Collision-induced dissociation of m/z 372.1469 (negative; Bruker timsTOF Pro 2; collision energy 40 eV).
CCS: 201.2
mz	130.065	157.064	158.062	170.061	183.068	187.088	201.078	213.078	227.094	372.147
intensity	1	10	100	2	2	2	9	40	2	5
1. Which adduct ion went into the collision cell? [M-H]-
2. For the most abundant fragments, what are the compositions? 213.078 C11H9N4O-, 201.078 C10H9N4O-, 158.062 C10H8NO-, 157.064 C11H9O-
3. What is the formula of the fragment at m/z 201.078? C10H9N4O-
4. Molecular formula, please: C21H19N5O2
5. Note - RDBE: 15
6. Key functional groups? amide; lactam; benzene ring; pyrrolidine
7. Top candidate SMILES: Cc1nnc(-c2ccc(C(=O)N3CCC4(C3)C(=O)Nc3ccccc34)cc2)[nH]1
